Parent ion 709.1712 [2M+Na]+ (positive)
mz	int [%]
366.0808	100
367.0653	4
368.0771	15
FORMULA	C15H21NO4S2
FRAGMENTS	366.0808 C15H21NNaO4S2+
INSTRUMENT	Bruker timsTOF Pro 2
COLLISION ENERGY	40 eV
CCS	245.8
